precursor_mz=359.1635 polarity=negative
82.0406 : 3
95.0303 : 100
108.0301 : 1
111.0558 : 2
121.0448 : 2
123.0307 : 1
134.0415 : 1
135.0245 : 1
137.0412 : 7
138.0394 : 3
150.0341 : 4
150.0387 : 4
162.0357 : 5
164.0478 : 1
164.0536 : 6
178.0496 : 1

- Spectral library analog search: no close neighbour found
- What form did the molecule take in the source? [M-H]-
- From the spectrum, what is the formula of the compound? C17H21FN6O2
- Deduce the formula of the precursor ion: C17H20FN6O2-
- SMILES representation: CC(NC(=O)N1CCN(C(=O)c2ccc(F)cc2)CC1)c1ncnn1C
- Name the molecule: 4-(4-fluorobenzoyl)-N-[1-(1-methyl-1H-1,2,4-triazol-5-yl)ethyl]piperazine-1-carboxamide
- MS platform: Bruker timsTOF Pro 2
- Energy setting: 60 eV
- Collision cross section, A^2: 198.3
